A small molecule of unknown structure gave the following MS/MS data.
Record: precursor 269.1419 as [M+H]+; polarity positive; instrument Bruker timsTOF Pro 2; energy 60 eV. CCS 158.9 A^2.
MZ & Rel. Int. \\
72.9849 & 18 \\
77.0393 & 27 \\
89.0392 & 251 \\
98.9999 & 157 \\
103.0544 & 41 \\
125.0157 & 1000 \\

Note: [M+H]+ assumed; M = 269.1419 - 1.0073 = 268.1346 Da.
Candidates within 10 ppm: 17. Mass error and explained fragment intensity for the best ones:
C14H21ClN2O +1.4 ppm, 100%
C13H21N2O2P +2.1 ppm, 100%
C12H20N4OS -4.3 ppm, 100%
Fragments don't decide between C14H21ClN2O and C13H21N2O2P here. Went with C14H21ClN2O (+1.4 ppm, RDBE 5).
Explained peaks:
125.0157 C7H6Cl+, loss of C7H16N2O; chlorobenzyl
89.0392 C7H5+, loss of C7H17ClN2O
Putative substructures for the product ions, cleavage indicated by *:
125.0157 *C(*)c1ccccc1Cl
The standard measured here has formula C14H21ClN2O and structure CC(N)C(=O)N(C)C(c1ccccc1Cl)C(C)C.
Isomers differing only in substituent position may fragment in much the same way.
